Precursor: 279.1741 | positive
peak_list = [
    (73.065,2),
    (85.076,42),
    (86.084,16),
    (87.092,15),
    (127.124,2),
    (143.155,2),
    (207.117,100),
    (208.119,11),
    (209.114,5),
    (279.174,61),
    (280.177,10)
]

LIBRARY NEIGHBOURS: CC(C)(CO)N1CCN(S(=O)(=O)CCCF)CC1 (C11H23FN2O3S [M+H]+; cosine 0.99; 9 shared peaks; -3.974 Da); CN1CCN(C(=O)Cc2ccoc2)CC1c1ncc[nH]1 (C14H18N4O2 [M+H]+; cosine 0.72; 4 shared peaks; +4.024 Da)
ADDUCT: [M+H]+
FORMULA: C12H26N2O3S
SMILES: CCCCS(=O)(=O)N1CCN(C(C)(C)CO)CC1
INSTRUMENT: Bruker timsTOF Pro 2
COLLISION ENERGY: stepped 20/40/60 eV
CCS: 165.7
